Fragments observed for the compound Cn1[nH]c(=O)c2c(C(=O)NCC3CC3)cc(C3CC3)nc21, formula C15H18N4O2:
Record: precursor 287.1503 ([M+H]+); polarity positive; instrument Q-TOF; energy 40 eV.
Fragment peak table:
119.062 15
133.077 12
143.061 12
145.067 14
160.088 32
172.076 18
187.099 11
188.083 100
215.094 85
216.080 70
CCS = 170.9
